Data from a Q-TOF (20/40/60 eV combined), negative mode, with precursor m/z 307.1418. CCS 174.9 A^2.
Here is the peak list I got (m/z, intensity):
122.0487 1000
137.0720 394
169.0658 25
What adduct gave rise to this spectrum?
[M-H]-
Calc. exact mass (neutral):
308.1485
Parent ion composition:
C14H19N4O4-
For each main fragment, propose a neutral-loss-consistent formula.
137.0720 C7H9N2O-, 122.0487 C6H6N2O-
Formula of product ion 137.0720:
C7H9N2O-
How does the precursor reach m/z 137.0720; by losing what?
C7H10N2O3
What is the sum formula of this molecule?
C14H20N4O4
Degree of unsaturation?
7
Which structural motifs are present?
amide; methoxy; urea; pyridine; morpholine
Record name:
3-(2-methoxy-5-methylpyridin-3-yl)-1-[2-(morpholin-4-yl)-2-oxoethyl]urea
2D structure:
COc1ncc(C)cc1NC(=O)NCC(=O)N1CCOCC1
